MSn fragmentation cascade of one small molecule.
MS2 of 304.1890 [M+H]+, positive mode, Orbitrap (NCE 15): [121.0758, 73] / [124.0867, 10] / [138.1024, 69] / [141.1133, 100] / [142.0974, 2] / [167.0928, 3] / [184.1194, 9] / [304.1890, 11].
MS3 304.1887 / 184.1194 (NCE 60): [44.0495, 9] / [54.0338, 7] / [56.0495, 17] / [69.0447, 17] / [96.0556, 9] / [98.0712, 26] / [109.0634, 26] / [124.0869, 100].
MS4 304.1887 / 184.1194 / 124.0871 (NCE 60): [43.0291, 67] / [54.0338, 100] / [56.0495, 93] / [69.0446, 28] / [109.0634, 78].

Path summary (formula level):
C14H22N7O+, minus C7H8N2 gives C7H14N5O+, minus CH4N2O gives C6H10N3+
Question: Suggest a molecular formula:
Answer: C14H21N7O
Question: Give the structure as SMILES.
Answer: CCc1nc(C(C)NC(=O)NC2CCCc3cn[nH]c32)n[nH]1
